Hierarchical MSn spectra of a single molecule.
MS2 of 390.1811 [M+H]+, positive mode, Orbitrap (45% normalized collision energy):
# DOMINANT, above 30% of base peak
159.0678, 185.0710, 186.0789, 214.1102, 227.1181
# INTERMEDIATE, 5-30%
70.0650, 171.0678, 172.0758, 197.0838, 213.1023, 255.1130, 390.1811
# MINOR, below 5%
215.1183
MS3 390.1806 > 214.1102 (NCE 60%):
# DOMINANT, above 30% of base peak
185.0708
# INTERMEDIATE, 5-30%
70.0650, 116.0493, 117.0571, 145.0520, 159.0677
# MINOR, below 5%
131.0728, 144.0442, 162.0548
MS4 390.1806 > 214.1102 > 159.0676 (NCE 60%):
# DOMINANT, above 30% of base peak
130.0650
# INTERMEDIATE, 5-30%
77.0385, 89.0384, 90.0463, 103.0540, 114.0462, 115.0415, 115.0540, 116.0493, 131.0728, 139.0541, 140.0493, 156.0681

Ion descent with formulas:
C23H24N3O3+ -(C10H10NO2)-> C13H14N2O+ -(C3H5N)-> C10H9NO+
- Composition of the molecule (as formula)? C23H23N3O3
- Write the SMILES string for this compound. CC(=O)c1ccc(NC(=O)COc2cccc3ccc(N4CCCC4)nc23)cc1
